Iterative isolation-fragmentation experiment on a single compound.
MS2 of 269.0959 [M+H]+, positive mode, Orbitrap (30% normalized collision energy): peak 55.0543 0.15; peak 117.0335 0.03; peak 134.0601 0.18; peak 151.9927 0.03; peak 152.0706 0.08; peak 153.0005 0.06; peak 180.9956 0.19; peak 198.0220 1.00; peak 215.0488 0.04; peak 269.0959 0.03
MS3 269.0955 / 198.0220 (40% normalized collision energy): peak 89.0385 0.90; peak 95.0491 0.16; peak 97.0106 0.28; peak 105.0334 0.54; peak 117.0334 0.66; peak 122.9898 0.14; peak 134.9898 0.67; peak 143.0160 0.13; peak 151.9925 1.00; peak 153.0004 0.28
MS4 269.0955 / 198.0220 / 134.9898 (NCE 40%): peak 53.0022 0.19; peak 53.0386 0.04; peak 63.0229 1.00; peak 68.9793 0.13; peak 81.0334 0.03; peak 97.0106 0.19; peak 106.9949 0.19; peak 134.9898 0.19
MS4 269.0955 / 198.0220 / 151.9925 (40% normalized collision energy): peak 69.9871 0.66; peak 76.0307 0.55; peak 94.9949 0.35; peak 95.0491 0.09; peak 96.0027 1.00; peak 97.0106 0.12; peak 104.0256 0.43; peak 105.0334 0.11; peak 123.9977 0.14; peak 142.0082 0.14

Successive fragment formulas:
C12H17N2O3S+, minus C4H9N gives C8H8NO3S+, minus CH5NO2 gives C7H3OS+
C12H17N2O3S+, minus C4H9N gives C8H8NO3S+, minus CH4NO gives C7H4O2S+
Provide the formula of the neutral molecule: C12H16N2O3S
Putative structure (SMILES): Cc1ccc(S(N)(=O)=O)c(C(=O)NCC2CC2)c1
